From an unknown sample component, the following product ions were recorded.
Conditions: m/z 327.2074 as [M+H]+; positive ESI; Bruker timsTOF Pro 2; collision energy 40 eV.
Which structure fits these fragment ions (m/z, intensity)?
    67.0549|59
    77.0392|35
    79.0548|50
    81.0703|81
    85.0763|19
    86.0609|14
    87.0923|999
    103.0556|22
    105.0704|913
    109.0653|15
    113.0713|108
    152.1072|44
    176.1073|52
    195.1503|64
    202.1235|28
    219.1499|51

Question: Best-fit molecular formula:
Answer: C20H26N2O2
Question: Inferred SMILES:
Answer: Cc1ccc(CC(=O)N2CCN(C(=O)CC3C=CCC3)CC2)cc1
